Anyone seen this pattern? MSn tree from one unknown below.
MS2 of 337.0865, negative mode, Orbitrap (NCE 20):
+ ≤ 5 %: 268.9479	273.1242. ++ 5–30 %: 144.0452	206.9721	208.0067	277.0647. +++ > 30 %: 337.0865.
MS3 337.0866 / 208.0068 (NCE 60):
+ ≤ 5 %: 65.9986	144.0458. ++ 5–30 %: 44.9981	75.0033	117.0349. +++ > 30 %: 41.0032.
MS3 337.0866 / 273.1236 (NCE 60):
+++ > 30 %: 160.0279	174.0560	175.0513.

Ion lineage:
C15H17N2O5S-, minus C6H11NO2 gives C9H6NO3S-
Adduct	[M-H]-
Formula	C15H18N2O5S
Smiles	COC(=O)C(NS(=O)(=O)c1cnc(-c2ccccc2)o1)C(C)C
Name	methyl (2S)-3-methyl-2-(2-phenyl-1,3-oxazole-5-sulfonamido)butanoate
